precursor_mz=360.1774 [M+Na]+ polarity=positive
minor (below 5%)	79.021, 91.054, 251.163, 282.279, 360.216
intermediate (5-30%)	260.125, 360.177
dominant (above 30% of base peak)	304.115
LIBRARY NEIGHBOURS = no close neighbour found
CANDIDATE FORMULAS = C13H28ClN5O3 (+0.3 ppm), C18H27NO5 (-2.2 ppm), C14H23F4N5 (-2.3 ppm); 9 CHNOPSFCl formulas within 5 ppm
FORMULA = C18H27NO5
NEUTRAL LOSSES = C4H8 (butene) to 304.115, C5H8O2 (a Boc group, as isobutene + CO2) to 260.125
SMILES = CC(C)(C)OC(=O)N1CC(CO)OC(COCc2ccccc2)C1
INSTRUMENT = Orbitrap ID-X
COLLISION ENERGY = NCE 20/60 merged
